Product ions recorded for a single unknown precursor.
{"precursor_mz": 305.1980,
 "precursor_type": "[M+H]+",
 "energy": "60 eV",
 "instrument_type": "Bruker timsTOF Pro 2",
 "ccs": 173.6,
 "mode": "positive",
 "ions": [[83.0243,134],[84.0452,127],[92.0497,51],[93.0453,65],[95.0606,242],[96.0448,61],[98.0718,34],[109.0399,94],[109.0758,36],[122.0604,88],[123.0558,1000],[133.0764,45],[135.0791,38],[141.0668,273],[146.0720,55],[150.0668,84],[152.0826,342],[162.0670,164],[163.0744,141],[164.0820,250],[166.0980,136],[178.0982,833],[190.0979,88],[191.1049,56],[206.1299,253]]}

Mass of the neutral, [M+H]+ basis: 305.1980 - 1.0073 = 304.1907 Da
For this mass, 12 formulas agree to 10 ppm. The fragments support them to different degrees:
C13H25FN4O3 -1.1 ppm, 19%
C16H24N4O2 +2.6 ppm, 100%
C14H29N2O3P -2.8 ppm, 55%
C11H25ClN8 +5.4 ppm, 81%
C9H21FN10O +7.7 ppm, 63%
C16H24N4O2 accounts for m/z 84.0452 as C4H6NO+, something the runner-up C11H25ClN8 cannot do.
Top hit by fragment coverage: C16H24N4O2 [+2.6 ppm, RDBE 7]
Fragment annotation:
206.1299 C11H16N3O+, loss of C5H9NO
178.0982 C9H12N3O+, loss of C7H13NO
166.0980 C8H12N3O+, loss of C8H13NO
164.0820 C8H10N3O+, loss of C8H15NO
162.0670 C8H8N3O+, loss of C8H17NO
152.0826 C7H10N3O+, loss of C9H15NO
123.0558 C6H7N2O+, loss of C10H18N2O
95.0606 C5H7N2+, loss of C11H18N2O2
84.0452 C4H6NO+, loss of C12H19N3O
Annotated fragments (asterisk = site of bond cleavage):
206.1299 *C1CCCN(c2nc(C)cc(OC)n2)C1
123.0558 *c1nc(C)cc(OC)n1
95.0606 *c1cc(C)nc(*)n1
Match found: C16H24N4O2 / COc1cc(C)nc(N2CCCC(C(=O)NCC3CC3)C2)n1
